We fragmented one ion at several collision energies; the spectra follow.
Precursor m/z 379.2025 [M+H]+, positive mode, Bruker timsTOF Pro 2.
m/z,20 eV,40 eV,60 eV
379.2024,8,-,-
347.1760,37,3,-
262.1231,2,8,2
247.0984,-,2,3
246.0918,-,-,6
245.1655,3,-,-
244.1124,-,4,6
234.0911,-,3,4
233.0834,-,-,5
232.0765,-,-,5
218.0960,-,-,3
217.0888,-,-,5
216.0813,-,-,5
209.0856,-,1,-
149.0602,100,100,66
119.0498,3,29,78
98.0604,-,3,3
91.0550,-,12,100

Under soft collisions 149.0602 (C9H9O2+) leads; under hard collisions 91.0550 (C7H7+) leads.
formula	C23H26N2O3
smiles	COCc1ccccc1C(=O)N1CC(CCN2CCCC2=O)c2ccccc21
